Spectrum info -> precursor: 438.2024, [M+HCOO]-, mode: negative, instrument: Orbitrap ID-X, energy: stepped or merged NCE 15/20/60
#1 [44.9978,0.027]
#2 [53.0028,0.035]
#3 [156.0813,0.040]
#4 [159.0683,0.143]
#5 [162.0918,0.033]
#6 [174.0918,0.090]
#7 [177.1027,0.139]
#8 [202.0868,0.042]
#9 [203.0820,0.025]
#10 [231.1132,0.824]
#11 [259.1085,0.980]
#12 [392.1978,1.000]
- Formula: C23H27N3O3
- Annotated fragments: 392.1978 C23H26N3O3-, 259.1085 C14H15N2O3-, 231.1132 C13H15N2O2-
- Which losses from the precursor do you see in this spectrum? CH2O2 (formic acid from the adduct) to 392.1978
- Can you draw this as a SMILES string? c1ccc(CC)c(N2CC(C(=O)Nc3ccc(CC(=O)N(C)C)cc3)CC2=O)c1
